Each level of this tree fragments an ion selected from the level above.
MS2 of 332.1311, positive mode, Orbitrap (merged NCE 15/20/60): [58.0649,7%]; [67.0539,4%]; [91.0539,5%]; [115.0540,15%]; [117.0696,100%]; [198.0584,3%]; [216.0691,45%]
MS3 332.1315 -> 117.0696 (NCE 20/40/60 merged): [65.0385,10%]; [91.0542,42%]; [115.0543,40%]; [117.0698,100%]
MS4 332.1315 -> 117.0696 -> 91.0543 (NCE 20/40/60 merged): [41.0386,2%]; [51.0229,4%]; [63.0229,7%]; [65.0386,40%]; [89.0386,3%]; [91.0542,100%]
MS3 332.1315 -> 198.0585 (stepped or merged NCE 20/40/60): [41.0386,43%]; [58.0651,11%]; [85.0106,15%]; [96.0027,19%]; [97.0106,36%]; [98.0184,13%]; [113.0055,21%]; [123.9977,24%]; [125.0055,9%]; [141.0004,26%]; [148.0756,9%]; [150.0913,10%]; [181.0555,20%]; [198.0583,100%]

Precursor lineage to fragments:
C18H22NO3S+ -(C9H13NO3S)-> C9H9+ -(C2H2)-> C7H7+
C18H22NO3S+ -(C9H10O)-> C9H12NO2S+
Which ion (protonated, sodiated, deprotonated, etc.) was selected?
[M+H]+
So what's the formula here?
C18H21NO3S
Give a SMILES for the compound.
C=CCN(C(=O)CC1C=CS(=O)(=O)C1)C1CCc2ccccc21
